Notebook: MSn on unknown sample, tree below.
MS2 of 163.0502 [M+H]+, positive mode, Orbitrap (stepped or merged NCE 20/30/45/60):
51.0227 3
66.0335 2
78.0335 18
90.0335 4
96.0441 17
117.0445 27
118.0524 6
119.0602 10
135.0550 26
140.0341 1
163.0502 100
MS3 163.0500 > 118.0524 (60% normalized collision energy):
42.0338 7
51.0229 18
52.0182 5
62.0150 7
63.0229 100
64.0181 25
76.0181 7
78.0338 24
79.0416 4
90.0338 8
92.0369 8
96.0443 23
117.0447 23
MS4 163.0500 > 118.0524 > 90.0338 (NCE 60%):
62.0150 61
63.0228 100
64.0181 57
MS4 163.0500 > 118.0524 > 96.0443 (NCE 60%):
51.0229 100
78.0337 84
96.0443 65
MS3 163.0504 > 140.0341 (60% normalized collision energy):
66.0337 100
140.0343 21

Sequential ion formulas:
C8H7N2O2+ -(CHO2)-> C7H6N2+ -(CH2N)-> C6H4N+
FORMULA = C8H6N2O2
NAME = Imidazo[1,2-a]pyridine-7-carboxylic acid
SMILES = c1cn2ccc(C(=O)O)cc2n1
